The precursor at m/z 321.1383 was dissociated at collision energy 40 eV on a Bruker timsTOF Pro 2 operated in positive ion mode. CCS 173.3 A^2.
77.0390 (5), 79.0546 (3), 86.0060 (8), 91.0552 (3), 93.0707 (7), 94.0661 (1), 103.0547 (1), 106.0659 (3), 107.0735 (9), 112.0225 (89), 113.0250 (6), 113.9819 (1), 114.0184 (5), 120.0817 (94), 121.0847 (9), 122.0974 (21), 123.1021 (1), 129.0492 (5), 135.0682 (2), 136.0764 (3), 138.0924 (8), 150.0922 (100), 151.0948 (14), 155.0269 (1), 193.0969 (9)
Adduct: [M+H]+
Neutral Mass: 320.1307
Candidate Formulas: C10H23F2N2O5P (-0.8 ppm), C15H20N4O2S (+1.0 ppm), C10H20F4N4OS (+5.1 ppm), C22H21Cl (-6.7 ppm), C15H17FN4O3 (+8.0 ppm); 48 CHNOPSFCl formulas within 10 ppm
Formula: C15H20N4O2S
Fragments: 150.0922 C9H12NO+; 122.0974 C8H12N+; 120.0817 C8H10N+; 112.0225 C5H6NS+; 107.0735 C7H9N+
Rdbe: 8
Smiles: COc1nc(C)cc(C)c1CNC(=O)NC(C)c1nccs1
